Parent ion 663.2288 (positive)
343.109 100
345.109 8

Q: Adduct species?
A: [2M+Na]+
Q: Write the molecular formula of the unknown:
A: C16H20N2O3S
Q: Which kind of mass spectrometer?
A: Bruker timsTOF Pro 2
Q: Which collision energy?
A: 40 eV
Q: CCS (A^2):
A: 249.9
